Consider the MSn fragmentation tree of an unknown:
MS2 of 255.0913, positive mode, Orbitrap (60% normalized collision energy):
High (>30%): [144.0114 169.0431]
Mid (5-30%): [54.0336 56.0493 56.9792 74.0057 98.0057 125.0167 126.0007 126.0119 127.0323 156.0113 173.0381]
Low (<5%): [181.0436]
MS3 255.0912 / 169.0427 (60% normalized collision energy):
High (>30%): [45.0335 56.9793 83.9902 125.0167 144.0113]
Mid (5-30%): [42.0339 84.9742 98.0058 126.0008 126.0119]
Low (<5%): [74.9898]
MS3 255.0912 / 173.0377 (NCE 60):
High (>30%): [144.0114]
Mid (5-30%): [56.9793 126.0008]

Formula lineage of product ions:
C10H15N4O2S+, minus C3H6N2O gives C7H9N2OS+
{"adduct": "[M+H]+", "formula": "C10H14N4O2S", "smiles": "C1CNC(=O)CN1C(=O)c1csc(CCN)n1"}
